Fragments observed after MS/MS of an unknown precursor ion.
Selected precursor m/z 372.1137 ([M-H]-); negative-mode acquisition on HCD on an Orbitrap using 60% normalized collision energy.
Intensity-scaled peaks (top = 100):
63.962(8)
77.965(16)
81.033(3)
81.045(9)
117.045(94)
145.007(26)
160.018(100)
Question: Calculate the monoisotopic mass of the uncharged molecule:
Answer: 373.1209
Question: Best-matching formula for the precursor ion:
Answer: C17H18N5O3S-
Question: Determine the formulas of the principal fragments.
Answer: 117.045 C7H5N2-; 81.045 C4H5N2-; 77.965 NO2S-
Question: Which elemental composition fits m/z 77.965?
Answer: NO2S-
Question: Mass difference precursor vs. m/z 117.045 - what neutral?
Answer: C10H13N3O3S
Question: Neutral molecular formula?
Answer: C17H19N5O3S
Question: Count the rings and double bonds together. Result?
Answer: 11
Question: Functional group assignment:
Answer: amide; nitrile; sulfonamide; benzene ring; piperidine; imidazole
Question: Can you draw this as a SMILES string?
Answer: Cn1cnc(S(=O)(=O)N2CCC(C(=O)Nc3cccc(C#N)c3)CC2)c1
Question: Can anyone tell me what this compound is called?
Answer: N-(3-cyanophenyl)-1-[(1-methyl-1H-imidazol-4-yl)sulfonyl]piperidine-4-carboxamide
